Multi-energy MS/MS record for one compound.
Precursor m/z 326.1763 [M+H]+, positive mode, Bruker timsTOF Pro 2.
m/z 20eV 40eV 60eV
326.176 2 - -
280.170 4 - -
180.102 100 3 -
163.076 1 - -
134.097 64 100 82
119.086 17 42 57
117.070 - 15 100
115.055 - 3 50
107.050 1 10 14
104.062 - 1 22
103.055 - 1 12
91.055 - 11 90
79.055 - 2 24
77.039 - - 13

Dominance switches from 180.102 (C10H14NO2+) to 117.070 (C9H9+) across the collision energy range.
Question: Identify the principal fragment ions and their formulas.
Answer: 180.102 C10H14NO2+; 134.097 C9H12N+; 119.086 C9H11+; 117.070 C9H9+; 115.055 C9H7+; 104.062 C8H8+; 103.055 C8H7+; 91.055 C7H7+
Question: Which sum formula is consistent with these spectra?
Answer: C20H23NO3
Question: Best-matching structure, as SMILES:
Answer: C(=O)(Cc1ccc(CC)cc1)NC(C)(Cc1ccccc1)C(=O)O
